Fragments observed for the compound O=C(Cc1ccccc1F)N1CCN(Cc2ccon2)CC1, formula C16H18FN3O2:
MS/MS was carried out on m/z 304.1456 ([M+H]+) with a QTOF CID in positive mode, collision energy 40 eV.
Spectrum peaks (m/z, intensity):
**s (30-100%)** 99.0920, 109.0452
**m (5-30%)** 70.0653, 168.1137, 180.0821, 206.0981, 235.1239
**w (0-5%)** 83.0295, 84.0684, 125.0717, 261.1030
CCS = 169.6
